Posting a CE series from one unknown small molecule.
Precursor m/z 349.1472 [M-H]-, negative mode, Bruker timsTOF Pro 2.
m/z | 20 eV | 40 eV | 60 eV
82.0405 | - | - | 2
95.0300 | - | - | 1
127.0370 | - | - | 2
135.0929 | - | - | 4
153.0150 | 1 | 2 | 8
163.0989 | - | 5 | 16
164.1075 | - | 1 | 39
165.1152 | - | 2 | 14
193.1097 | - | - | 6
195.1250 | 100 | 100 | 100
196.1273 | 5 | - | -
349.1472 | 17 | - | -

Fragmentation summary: 195.1250 C9H15N4O-; 163.0989 C8H11N4-. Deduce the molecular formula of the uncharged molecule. C17H20F2N4O2. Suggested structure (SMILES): COCc1n[nH]c(C2CCCCN2C(=O)Cc2cc(F)ccc2F)n1.
